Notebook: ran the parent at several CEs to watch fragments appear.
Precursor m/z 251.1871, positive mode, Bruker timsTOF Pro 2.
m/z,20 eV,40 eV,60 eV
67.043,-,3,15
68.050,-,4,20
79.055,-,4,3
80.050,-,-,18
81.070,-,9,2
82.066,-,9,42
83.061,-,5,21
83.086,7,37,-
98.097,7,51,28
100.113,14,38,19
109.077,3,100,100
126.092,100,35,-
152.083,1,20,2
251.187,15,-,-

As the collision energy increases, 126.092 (C7H12NO+) gives way to 109.077 (C6H9N2+) as the dominant ion.
{"adduct": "[M+H]+", "fragments": "152.083 C7H10N3O+; 126.092 C7H12NO+; 109.077 C6H9N2+; 100.113 C6H14N+; 98.097 C6H12N+; 83.086 C6H11+; 83.061 C4H7N2+; 82.066 C5H8N+", "formula": "C13H22N4O", "smiles": "Cn1cc(CCNC(=O)N2CCCCCC2)cn1"}
